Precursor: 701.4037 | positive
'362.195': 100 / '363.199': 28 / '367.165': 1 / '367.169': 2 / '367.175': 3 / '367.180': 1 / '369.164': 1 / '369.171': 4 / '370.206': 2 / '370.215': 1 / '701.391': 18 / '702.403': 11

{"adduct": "[2M+Na]+", "formula": "C19H25N5O", "instrument": "Bruker timsTOF Pro 2", "collision_energy": "20 eV", "ccs": "270.0"}
